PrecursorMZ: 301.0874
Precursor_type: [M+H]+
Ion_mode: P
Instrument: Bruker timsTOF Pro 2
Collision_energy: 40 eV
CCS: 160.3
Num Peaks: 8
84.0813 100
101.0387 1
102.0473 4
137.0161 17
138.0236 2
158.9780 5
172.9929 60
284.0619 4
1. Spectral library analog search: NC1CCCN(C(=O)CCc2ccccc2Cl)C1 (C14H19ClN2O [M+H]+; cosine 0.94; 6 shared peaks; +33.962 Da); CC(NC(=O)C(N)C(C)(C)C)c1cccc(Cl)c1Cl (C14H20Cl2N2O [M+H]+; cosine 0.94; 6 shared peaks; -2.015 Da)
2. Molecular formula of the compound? C14H18Cl2N2O
3. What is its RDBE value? 6
4. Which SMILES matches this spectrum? Clc1cccc(CCC(=O)N2CCCC(N)C2)c1Cl
